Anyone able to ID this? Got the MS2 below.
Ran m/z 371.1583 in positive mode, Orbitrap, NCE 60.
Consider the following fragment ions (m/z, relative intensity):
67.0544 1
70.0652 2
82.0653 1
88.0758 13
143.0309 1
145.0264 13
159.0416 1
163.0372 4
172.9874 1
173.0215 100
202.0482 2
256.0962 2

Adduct [M+H]+ -> M = 371.1583 - 1.0073 = 370.1510 Da
We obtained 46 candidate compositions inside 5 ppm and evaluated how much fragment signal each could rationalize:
C11H21F3N8OS -0.2 ppm, 98%
C13H27FN4O3S2 +0.4 ppm, 99%
C13H27N2O8P +1.4 ppm, 96%
C18H21F3N2O3 +1.6 ppm, 99%
C16H18N8O3 +2.3 ppm, 99%
Explained-intensity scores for C18H21F3N2O3 and C16H18N8O3 are indistinguishable; the molecular formula is C18H21F3N2O3 (+1.6 ppm, RDBE 8).
Fragment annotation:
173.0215 C8H4F3O+, loss of C10H18N2O2
145.0264 C7H4F3+, loss of C11H18N2O3
88.0758 C4H10NO+, loss of C14H12F3NO2
The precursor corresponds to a C18H21F3N2O3 species with structure O=C(c1cccc(C(F)(F)F)c1)N1CCC(C(=O)N2CCOCC2)CC1.
